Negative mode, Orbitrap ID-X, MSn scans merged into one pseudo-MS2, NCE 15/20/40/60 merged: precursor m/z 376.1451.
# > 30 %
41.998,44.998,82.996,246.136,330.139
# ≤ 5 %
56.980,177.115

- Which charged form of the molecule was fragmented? [M+HCOO]-
- Neutral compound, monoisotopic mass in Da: 331.1467
- Formulas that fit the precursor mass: C16H21N5OS (+0.7 ppm), C14H28Cl2FNO2 (-3.7 ppm), C21H18FN3 (-4.8 ppm); 23 CHNOPSFCl formulas within 5 ppm
- What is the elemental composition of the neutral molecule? C16H21N5OS
- Report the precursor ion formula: C17H22N5O3S-
- Assign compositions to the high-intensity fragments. 330.139 C16H20N5OS-; 246.136 C12H16N5O-; 82.996 C4H3S-
- What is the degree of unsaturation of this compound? 9
- Key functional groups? amide; pyrrolidine; thiophene; pyrimidine
- Annotated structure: s1cccc1C(=O)NCCNc1cc(N2CCCC2)nc(C)n1
